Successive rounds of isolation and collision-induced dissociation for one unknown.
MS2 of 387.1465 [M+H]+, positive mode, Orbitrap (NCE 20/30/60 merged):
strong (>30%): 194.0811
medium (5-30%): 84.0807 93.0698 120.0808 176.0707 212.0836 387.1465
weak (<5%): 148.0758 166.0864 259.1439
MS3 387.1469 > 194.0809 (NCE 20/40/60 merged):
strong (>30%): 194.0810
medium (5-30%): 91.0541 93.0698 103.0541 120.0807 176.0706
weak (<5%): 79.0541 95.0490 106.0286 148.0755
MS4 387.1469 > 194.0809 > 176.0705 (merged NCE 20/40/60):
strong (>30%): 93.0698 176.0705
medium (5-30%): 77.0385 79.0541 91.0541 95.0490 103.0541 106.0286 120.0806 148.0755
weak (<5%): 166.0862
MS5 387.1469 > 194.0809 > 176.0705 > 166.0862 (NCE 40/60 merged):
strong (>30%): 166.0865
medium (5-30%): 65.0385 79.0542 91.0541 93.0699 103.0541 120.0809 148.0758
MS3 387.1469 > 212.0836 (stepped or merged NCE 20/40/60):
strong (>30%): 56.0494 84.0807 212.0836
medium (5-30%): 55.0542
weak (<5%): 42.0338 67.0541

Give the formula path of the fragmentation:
C21H24ClN2O3+ -(C10H9NO2)-> C11H15ClNO+
Candidate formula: C21H23ClN2O3
Compound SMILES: O=C(c1cc2c([nH]c1=O)CCCC2)N1CCCC(Oc2ccccc2Cl)C1
